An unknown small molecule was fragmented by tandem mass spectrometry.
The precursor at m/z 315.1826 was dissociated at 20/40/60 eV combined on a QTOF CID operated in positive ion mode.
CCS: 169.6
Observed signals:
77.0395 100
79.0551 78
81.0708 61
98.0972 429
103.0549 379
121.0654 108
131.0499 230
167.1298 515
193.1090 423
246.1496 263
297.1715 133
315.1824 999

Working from [M+H]+: M = 315.1826 - 1.0073 = 314.1753 Da.
Candidate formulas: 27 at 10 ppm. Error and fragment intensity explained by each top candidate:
C17H22N4O2 +3.3 ppm, 91%
C12H23ClN8 +6.1 ppm, 86%
C10H19FN10O +8.2 ppm, 88%
The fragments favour C17H22N4O2 (+3.3 ppm; RDBE 9).
Here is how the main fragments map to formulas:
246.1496 C15H20NO2+, loss of C2H3N3
193.1090 C9H13N4O+, loss of C8H10O
167.1298 C8H15N4+, loss of C9H8O2
103.0549 C8H7+, loss of C9H16N4O2
98.0972 C6H12N+, loss of C11H11N3O2
Fragment-to-structure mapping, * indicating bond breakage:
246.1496 *CC1CCCN(C(=O)C(O)Cc2ccccc2)C1
193.1090 *C(=O)N1CCCC(Cn2cncn2)C1
167.1298 *N1CCCC(Cn2cncn2)C1
103.0549 *C(*)Cc1ccccc1
We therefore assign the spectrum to O=C(C(O)Cc1ccccc1)N1CCCC(Cn2cncn2)C1, a compound of formula C17H22N4O2.
